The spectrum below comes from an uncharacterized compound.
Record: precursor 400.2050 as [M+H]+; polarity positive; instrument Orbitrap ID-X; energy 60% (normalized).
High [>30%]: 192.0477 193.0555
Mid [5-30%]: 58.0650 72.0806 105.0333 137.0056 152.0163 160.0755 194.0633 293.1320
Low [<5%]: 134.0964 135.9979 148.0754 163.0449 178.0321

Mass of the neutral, [M+H]+ basis: 400.2050 - 1.0073 = 399.1977 Da
5 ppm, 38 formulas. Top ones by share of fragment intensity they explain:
C22H29N3O2S -0.8 ppm, 100%
C15H26FN9OS +3.1 ppm, 94%
C19H30FN3O3S -3.7 ppm, 100%
C20H34NO3PS -5.0 ppm, 94%
Candidate C22H29N3O2S preferred (-0.8 ppm, RDBE 10); candidates such as C19H30FN3O3S achieve the same coverage only with more heteroatom kinds.
Peak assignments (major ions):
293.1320 C15H21N2O2S+, loss of C7H9N
194.0633 C10H12NOS+, loss of C12H18N2O
193.0555 C10H11NOS+, loss of C12H19N2O
192.0477 C10H10NOS+, loss of C12H20N2O
160.0755 C10H10NO+, loss of C12H20N2OS
105.0333 C7H5O+, loss of C15H25N3OS; benzoyl
72.0806 C4H10N+, loss of C18H20N2O2S
Taken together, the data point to c1cccc(N(C)CCN(C)C(=O)c2ccccc2SCC(=O)NC(C)C)c1 (C22H29N3O2S).
